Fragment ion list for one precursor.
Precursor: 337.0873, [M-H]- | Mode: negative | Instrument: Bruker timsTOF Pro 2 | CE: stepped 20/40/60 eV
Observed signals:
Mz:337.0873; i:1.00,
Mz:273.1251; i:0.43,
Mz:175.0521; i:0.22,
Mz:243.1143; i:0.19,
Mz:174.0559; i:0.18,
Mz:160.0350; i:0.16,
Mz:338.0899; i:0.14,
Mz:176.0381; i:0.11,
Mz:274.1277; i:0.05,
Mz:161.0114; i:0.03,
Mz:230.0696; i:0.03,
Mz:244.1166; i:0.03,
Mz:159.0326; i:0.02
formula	C15H18N2O5S
smiles	CN1C(=O)c2ccc(S(=O)(=O)NC3CCOC3(C)C)cc2C1=O
